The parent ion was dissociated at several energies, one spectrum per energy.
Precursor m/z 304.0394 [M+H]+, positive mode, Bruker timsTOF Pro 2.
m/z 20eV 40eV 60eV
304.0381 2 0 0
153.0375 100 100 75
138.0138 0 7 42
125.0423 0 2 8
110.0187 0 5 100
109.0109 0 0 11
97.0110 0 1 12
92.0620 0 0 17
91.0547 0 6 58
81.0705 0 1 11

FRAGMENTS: 153.0375 C8H9OS+; 109.0109 C6H5S+; 97.0110 C5H5S+
FORMULA: C11H11F2N3OS2
SMILES: CCc1sc(C(=O)Nc2nnc(C(F)F)s2)cc1C
